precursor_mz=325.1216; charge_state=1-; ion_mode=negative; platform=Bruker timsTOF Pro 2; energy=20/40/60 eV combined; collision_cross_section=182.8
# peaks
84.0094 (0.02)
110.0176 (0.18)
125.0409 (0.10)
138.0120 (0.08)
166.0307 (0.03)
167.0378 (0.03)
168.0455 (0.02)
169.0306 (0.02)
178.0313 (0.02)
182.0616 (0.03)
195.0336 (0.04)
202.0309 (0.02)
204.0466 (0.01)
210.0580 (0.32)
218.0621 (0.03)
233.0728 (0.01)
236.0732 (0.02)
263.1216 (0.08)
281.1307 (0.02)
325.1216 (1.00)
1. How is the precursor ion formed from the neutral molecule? [M-H]-
2. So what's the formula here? C15H19FN2O5
3. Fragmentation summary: 263.1216 C14H16FN2O2-; 210.0580 C10H9FNO3-; 138.0120 C7H3FO2-; 125.0409 C7H6FO-; 110.0176 C6H3FO-
4. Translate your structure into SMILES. COc1ccc(C(=O)N2CC(O)C(N(C)CC(=O)O)C2)cc1F
